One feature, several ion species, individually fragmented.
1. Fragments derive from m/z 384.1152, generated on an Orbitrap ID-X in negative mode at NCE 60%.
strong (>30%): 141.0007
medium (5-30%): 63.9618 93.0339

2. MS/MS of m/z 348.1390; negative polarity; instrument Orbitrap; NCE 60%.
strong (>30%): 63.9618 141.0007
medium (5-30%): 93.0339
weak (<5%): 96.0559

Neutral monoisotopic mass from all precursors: 349.1458 from 384.1152 as [M+Cl]-, 349.1463 from 348.1390 as [M-H]-.
FORMULA	C17H23N3O3S
FRAGMENTS	from the [M-H]- precursor, 63.9618 O2S-
SMILES	c1cccc(S(=O)(=O)CCCC(=O)Nc2cc(C)nn2C(C)C)c1
